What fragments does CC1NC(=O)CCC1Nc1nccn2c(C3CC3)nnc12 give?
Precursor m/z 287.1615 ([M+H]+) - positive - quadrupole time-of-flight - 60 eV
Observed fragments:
          m/z    Intensität
===========================
      82.0416           999
     109.0522           880
     112.0765           790
     121.0504           824
     149.0983            87
CCS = 188.8
